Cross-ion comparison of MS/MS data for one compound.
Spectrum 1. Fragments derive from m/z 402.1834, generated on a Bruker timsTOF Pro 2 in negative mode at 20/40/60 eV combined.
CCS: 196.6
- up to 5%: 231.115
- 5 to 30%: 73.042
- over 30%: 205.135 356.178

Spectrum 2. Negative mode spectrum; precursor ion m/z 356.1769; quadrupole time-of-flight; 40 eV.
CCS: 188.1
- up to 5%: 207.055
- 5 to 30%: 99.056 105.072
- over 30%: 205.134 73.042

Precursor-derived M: 357.1852 from 402.1834 as [M+HCOO]-; 357.1842 from 356.1769 as [M-H]-.
{"formula": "C20H24FN3O2", "fragments": "from the [M+HCOO]- precursor, 356.178 C20H23FN3O2-; 205.135 C12H17N2O-; 73.042 C2H5N2O-", "smiles": "Cc1ccc(C)c(C(C)NC(=O)CNC(=O)NCc2ccc(F)cc2)c1"}
